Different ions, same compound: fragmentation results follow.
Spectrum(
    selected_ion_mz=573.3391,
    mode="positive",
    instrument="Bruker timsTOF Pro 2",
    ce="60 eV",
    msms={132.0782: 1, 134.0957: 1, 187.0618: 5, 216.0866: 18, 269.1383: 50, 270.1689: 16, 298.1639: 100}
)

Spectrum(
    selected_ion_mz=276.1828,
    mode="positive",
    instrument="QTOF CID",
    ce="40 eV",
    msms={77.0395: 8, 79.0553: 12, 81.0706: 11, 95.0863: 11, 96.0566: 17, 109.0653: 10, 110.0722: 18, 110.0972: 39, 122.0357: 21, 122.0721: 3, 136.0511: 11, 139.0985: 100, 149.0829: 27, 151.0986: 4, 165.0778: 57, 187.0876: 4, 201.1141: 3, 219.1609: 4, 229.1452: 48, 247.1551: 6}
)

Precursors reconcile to 275.1749 from 573.3391 as [2M+Na]+, 275.1755 from 276.1828 as [M+H]+.
1. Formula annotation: C14H21N5O
2. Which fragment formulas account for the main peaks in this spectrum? from the [2M+Na]+ precursor, 298.1639 C14H21N5NaO+; 270.1689 C13H21N5Na+; 269.1383 C13H18N4NaO+; 216.0866 C8H11N5NaO+; 187.0618 C9H7N4O+
3. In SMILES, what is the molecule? O=C(Nc1cc2n(n1)CCNC2)C1NCC12CCCC2
